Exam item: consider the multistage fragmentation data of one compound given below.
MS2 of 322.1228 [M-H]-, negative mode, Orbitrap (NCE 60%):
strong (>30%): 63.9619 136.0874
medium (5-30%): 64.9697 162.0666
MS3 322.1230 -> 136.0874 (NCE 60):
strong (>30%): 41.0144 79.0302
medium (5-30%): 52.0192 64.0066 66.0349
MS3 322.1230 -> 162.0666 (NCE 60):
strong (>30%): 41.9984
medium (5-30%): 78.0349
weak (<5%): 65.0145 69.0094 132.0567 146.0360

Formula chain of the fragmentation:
C15H20N3O3S- -(C8H10O3S)-> C7H10N3-
C15H20N3O3S- -(C7H12O2S)-> C8H8N3O-
What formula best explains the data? C15H21N3O3S
Structure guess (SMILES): Cc1c(NC(=O)C2CC23CCS(=O)(=O)CC3)n[nH]c1C1CC1
